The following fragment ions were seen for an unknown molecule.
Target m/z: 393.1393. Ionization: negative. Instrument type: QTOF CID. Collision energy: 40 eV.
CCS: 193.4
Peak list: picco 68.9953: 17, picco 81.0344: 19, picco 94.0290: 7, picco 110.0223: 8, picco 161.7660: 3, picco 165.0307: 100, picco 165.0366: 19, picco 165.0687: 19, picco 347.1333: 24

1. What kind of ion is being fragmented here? [M+HCOO]-
2. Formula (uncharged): C14H19F3N4O3
3. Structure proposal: CC(N1CCN(C(=O)NCc2ccc(C(N)=O)o2)CC1)C(F)(F)F
